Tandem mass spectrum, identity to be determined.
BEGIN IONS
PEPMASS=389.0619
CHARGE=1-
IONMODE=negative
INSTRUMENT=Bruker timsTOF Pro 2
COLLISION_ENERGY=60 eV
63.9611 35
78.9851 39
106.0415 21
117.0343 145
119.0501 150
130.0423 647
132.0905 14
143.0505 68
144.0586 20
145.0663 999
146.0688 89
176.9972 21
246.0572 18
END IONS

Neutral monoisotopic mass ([M-H]-): 389.0619 + 1.0073 = 390.0692 Da
Taking C18H15FN2O5S from the 211 candidates at 10 ppm (+1.6 ppm error, RDBE 12).
Assigned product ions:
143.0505 C10H7O-, loss of C8H7FN2O4S
130.0423 C9H6O-, loss of C9H8FN2O4S
119.0501 C8H7O-, loss of C10H7FN2O4S
117.0343 C8H5O-, loss of C10H9FN2O4S
78.9851 CH3O2S-, loss of C17H11FN2O3
63.9611 O2S-, loss of C18H14FN2O3
Candidate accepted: CS(=O)(=O)Cc1c(C(=O)Nc2ccc(F)c(C(N)=O)c2)oc2ccccc12, C18H15FN2O5S.
